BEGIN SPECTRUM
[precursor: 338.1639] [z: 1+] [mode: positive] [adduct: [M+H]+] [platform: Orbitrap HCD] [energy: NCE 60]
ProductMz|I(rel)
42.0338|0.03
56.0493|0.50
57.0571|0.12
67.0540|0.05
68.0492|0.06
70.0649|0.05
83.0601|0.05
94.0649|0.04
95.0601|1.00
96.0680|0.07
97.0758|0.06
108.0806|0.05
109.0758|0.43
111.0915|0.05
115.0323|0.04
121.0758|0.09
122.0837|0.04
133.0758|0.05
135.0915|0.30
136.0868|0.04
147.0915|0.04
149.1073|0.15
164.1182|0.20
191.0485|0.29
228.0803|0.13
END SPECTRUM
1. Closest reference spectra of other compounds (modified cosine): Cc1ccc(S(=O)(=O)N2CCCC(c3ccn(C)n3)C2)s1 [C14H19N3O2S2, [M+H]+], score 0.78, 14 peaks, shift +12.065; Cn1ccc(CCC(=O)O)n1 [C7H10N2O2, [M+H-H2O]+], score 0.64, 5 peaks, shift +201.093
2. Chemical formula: C15H23N5O2S
3. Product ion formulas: 109.0758 C6H9N2+; 95.0601 C5H7N2+; 56.0493 C3H6N+
4. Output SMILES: CCn1cc(S(=O)(=O)N2CCCC(c3ccn(C)n3)C2)nc1C
